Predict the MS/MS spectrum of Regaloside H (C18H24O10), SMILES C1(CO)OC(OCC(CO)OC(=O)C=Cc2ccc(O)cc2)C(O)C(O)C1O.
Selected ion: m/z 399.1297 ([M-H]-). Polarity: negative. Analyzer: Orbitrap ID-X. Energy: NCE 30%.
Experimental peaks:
- 30-100%: 145.0287; 163.0393
- 5-30%: 399.1294; 119.0496; 101.0238; 59.0132; 89.0237
- 0-5%: 71.0131; 219.0656; 119.0346
